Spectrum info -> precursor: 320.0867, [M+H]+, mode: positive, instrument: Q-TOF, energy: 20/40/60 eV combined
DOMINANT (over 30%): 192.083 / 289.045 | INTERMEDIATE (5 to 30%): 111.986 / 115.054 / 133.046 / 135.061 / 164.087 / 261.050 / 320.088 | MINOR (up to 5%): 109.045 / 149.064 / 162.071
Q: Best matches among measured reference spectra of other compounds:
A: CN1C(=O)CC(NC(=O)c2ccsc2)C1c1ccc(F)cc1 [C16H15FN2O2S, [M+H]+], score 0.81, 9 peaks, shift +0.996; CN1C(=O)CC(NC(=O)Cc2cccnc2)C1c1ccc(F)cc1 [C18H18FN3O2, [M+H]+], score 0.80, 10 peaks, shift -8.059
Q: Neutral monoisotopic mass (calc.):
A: 319.0791
Q: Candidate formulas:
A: C15H14FN3O2S (+1.1 ppm), C8H11F2N9OS (+5.9 ppm), C8H19Cl2N5O4 (-6.2 ppm), C8H19FN3O5PS (+8.5 ppm); 64 CHNOPSFCl formulas within 10 ppm
Q: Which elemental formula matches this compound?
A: C15H14FN3O2S
Q: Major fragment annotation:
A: 289.045 C14H10FN2O2S+, 261.050 C13H10FN2OS+, 192.083 C11H11FNO+, 164.087 C10H11FN+, 135.061 C9H8F+, 133.046 C9H6F+, 115.054 C9H7+, 109.045 C7H6F+
Q: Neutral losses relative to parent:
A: CH5N (methylamine) to 289.045
Q: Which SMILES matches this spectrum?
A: CN1C(=O)CC(NC(=O)c2cscn2)C1c1ccc(F)cc1
